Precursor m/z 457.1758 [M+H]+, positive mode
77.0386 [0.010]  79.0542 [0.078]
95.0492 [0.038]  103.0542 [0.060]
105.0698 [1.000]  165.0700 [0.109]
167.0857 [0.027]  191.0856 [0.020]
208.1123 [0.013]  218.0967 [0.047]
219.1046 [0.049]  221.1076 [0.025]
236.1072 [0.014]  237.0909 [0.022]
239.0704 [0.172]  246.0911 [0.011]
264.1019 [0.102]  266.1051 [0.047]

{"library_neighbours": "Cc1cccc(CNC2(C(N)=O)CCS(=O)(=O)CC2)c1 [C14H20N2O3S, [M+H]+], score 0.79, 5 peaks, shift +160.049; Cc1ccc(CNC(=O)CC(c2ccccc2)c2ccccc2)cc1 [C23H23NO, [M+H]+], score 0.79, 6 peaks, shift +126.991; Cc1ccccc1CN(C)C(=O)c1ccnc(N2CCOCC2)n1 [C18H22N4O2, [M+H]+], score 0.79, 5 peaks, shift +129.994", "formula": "C27H24N2O5", "class": "Benzenoids > Benzene and substituted derivatives > Biphenyls and derivatives", "groups": "carboxylic acid, carbamate, benzene ring", "smiles": "c1(NC(=O)OC(C)c2ccccc2)c(C)noc1-c1ccc(-c2ccc(CC(=O)O)cc2)cc1", "instrument": "Orbitrap ID-X", "collision_energy": "NCE 60"}
